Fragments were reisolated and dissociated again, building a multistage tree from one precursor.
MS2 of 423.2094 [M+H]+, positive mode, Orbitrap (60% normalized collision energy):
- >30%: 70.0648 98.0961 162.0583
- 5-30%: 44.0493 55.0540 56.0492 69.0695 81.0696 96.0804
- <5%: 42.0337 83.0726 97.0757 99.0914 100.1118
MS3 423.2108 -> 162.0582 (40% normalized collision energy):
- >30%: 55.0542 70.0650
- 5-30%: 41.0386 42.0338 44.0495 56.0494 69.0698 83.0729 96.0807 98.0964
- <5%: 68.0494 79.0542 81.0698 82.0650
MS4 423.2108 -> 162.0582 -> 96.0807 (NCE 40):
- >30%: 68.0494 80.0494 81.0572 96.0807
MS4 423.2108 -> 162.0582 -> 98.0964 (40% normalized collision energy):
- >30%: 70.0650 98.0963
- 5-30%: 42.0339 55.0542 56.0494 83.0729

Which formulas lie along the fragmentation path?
C17H35N4O4S2+ -(C11H23N3O2S)-> C6H12NO2S+ -(H2O2S)-> C6H10N+
C17H35N4O4S2+ -(C11H23N3O2S)-> C6H12NO2S+ -(O2S)-> C6H12N+
FORMULA	C17H34N4O4S2
NAME	1,4-bis(1-azepanylsulfonyl)-1,4-diazepane
SMILES	O=S(=O)(N1CCCCCC1)N1CCCN(S(=O)(=O)N2CCCCCC2)CC1
